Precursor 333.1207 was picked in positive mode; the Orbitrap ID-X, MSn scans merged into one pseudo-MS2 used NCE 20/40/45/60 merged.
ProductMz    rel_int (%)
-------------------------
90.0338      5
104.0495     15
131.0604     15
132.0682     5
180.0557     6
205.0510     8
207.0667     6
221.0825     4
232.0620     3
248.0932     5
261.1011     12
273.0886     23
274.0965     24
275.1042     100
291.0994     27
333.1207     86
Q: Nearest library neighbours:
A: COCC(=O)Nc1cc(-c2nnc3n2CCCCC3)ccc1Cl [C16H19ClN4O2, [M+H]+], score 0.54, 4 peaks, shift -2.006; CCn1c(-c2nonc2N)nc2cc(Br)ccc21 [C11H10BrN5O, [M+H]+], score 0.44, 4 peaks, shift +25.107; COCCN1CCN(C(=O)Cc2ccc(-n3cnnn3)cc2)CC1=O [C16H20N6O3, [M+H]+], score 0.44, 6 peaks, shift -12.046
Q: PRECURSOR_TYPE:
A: [M+H]+
Q: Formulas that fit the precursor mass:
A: C16H12N8O (0.0 ppm), C11H12F4N8 (+4.0 ppm), C13H18F2N4O2S (+4.7 ppm); 36 CHNOPSFCl formulas within 5 ppm
Q: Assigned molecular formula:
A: C16H12N8O
Q: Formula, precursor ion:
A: C16H13N8O+
Q: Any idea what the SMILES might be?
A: c1(-c2nonc2N)nc2cnccc2n1-c1ccc2nc(C)[nH]c2c1
